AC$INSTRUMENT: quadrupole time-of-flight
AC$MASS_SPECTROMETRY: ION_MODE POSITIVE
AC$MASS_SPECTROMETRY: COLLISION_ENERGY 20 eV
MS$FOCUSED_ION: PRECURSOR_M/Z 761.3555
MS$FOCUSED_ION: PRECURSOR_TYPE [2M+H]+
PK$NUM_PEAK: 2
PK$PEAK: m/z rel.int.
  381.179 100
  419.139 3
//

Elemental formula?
C22H24N2O4
